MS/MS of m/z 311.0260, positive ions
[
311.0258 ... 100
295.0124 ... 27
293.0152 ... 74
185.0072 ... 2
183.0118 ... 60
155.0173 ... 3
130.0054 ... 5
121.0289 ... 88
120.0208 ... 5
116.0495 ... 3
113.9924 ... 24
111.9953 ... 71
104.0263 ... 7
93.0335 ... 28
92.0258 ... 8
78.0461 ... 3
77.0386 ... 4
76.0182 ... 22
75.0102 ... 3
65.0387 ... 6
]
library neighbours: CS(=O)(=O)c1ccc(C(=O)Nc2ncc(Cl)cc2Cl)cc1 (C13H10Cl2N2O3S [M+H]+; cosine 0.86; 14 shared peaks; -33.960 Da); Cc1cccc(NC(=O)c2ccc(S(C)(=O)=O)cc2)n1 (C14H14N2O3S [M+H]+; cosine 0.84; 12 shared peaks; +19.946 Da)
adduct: [M+H]+
formula: C13H11ClN2O3S
fragments: 293.0152 C13H10ClN2O2S+, 183.0118 C8H7O3S+, 111.9953 C5H3ClN+, 78.0461 C6H6+, 77.0386 C6H5+, 76.0182 C5H2N+
neutral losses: H2O (water) to 293.0152
diagnostic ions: 77.0386 = phenyl
rdbe: 9
smiles: O=S(C)(=O)c1ccc(C(=O)Nc2ccc(Cl)cn2)cc1
instrument: Bruker timsTOF Pro 2
collision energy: 20/40/60 eV combined
ccs: 174.2
